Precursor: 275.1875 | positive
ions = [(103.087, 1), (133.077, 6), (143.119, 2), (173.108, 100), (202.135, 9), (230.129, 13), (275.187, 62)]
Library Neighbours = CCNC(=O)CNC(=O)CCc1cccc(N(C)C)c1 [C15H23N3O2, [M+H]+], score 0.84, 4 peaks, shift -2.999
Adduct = [M+H]+
Neutral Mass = 274.1794
Formula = C15H22N4O
Precursor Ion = C15H23N4O+
Fragments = 230.129 C13H16N3O+; 202.135 C12H16N3+; 173.108 C11H13N2+; 133.077 C8H9N2+
Groups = amide, tertiary amine, benzene ring, imidazole
Smiles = CN(C)CC(=O)NC(C)(C)c1nc2ccccc2n1C
Name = 2-(dimethylamino)-N-[2-(1-methyl-1H-1,3-benzodiazol-2-yl)propan-2-yl]acetamide
Instrument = Bruker timsTOF Pro 2
Collision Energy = 20 eV
Ccs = 166.5
